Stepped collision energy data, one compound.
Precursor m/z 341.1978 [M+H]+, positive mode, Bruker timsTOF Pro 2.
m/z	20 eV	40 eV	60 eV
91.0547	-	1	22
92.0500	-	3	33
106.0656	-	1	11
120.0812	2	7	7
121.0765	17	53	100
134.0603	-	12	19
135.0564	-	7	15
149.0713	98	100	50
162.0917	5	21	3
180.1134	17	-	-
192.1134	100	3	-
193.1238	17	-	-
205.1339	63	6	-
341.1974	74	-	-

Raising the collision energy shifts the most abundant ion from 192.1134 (C10H14N3O+) to 121.0765 (C7H9N2+).
Q: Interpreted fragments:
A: 205.1339 C12H17N2O+; 192.1134 C10H14N3O+; 180.1134 C9H14N3O+; 162.0917 C10H12NO+; 149.0713 C8H9N2O+; 135.0564 C7H7N2O+; 134.0603 C8H8NO+; 121.0765 C7H9N2+
Q: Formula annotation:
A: C19H24N4O2
Q: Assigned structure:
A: Cc1ccc(NC(=O)CN(C)CCC(=O)Nc2ccccc2C)nc1
